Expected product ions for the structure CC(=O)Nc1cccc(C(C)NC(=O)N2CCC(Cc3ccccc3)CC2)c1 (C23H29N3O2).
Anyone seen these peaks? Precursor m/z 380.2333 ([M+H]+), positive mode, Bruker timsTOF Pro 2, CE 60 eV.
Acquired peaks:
77.0391:4[C6H5+] 91.0549:59[C7H7+] 93.0702:3[C7H9+] 94.0651:3[C6H8N+] 103.0546:14[C8H7+] 105.0704:5[C8H9+] 117.0705:22[C9H9+] 118.0677:6 120.0812:100[C8H10N+] 131.0862:12[C10H11+] 162.0918:4[C10H12NO+] 176.1442:58[C12H18N+]
CCS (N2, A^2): 192.5
